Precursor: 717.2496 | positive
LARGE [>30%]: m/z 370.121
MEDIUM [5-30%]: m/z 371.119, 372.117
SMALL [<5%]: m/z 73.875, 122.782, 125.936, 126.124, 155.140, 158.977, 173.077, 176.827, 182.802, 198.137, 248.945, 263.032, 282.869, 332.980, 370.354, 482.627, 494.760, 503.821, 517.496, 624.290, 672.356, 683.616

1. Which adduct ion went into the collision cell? [2M+Na]+
2. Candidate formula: C17H21N3O3S
3. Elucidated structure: CS(=O)(=O)NC1CCCC1CNC(=O)c1nccc2ccccc12
4. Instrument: Bruker timsTOF Pro 2
5. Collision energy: 60 eV
6. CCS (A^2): 249.7
